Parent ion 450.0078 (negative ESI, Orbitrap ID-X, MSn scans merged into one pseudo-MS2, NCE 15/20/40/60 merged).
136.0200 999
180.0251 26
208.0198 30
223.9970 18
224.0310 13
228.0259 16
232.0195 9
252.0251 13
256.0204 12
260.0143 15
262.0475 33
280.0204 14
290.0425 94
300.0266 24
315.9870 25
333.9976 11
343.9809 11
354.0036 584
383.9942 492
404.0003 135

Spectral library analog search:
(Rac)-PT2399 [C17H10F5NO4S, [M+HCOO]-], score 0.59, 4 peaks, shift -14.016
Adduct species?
[M+HCOO]-
Formula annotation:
C16H8F5NO4S
Ion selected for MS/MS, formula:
C17H9F5NO6S-
Peak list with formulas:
404.0003 C16H7F5NO4S-, 290.0425 C15H7F3NO2-, 136.0200 C7H3FNO-
Determine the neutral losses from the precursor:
CH2O2 (formic acid from the adduct) to 404.0003
Assign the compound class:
Ethers
What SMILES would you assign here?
N#Cc1cc(F)cc(Oc2ccc3c(c2C(F)F)C(O)C(F)(F)S3(=O)=O)c1
Any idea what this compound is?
HIF-2alpha-IN-1
